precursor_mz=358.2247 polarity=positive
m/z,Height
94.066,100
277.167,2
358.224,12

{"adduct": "[M+H]+", "formula": "C19H27N5O2", "fragments": "94.066 C6H8N+", "smiles": "Cn1cccc1CN1CCCC(n2ncc(N3CCOCC3)cc2=O)C1", "name": "2-{1-[(1-methyl-1H-pyrrol-2-yl)methyl]piperidin-3-yl}-5-(morpholin-4-yl)-2,3-dihydropyridazin-3-one", "instrument": "Bruker timsTOF Pro 2", "collision_energy": "20 eV", "ccs": "190.1"}
